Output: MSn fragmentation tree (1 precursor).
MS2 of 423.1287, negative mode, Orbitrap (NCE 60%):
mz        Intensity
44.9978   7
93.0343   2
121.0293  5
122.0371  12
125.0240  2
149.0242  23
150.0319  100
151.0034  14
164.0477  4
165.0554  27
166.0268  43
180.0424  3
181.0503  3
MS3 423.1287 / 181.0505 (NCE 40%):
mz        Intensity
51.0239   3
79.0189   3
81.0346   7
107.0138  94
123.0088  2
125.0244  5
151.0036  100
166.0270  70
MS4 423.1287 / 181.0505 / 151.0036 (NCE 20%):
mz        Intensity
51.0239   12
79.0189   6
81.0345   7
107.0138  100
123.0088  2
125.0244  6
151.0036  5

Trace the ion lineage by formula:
C20H23O10-, minus C11H14O6 gives C9H9O4-, minus C2H6 gives C7H3O4-
Identify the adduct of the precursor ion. [M+HCOO]-
From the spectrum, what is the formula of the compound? C19H22O8
Which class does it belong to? Lignans, neolignans and related compounds
Compound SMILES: COC(=O)c1ccc(OC(CO)C(O)c2ccc(O)c(OC)c2)c(OC)c1
